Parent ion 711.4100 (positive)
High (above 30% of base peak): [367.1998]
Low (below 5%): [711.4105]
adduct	[2M+Na]+
formula	C20H28N2O3
fragments	367.1998 C20H28N2NaO3+
instrument	Bruker timsTOF Pro 2
collision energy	stepped 20/40/60 eV
ccs	266.9
